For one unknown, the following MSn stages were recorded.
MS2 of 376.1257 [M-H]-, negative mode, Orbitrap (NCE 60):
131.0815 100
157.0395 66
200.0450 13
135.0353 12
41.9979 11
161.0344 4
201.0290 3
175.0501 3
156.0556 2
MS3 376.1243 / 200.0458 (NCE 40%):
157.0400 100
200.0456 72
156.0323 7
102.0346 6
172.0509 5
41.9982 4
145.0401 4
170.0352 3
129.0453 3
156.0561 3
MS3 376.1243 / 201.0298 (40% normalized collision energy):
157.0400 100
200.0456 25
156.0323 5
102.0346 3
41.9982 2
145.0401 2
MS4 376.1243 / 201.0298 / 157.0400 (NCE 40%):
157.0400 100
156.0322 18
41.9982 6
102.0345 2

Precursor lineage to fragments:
C16H18N5O6-, minus C6H12N2O4 gives C10H6N3O2-
C16H18N5O6-, minus C6H13N3O3 gives C10H5N2O3-, minus CO2 gives C9H5N2O-
{"formula": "C16H19N5O6", "smiles": "NC(=O)NCCCC(NC(=O)Cn1c(=O)[nH]c2ccccc2c1=O)C(=O)O"}
